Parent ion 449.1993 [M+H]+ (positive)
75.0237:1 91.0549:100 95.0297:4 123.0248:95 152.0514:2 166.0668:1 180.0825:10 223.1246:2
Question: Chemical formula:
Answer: C25H25FN4O3
Question: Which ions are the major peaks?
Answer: 180.0825 C10H11FNO+, 123.0248 C7H4FO+, 95.0297 C6H4F+
Question: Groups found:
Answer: amide; urea; benzene ring; pyridine; aryl fluoride
Question: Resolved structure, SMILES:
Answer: O=C(Nc1cccn(Cc2ccccc2)c1=O)N1CCCN(C(=O)c2ccccc2F)CC1
Question: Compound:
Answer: N-(1-benzyl-2-oxo-1,2-dihydropyridin-3-yl)-4-(2-fluorobenzoyl)-1,4-diazepane-1-carboxamide
Question: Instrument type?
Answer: Bruker timsTOF Pro 2
Question: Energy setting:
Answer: 60 eV
Question: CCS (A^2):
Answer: 203.2
